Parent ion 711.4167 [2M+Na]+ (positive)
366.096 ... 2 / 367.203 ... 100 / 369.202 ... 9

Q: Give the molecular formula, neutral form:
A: C17H32N2O3S
Q: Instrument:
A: Bruker timsTOF Pro 2
Q: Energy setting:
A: 40 eV
Q: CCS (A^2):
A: 265.1
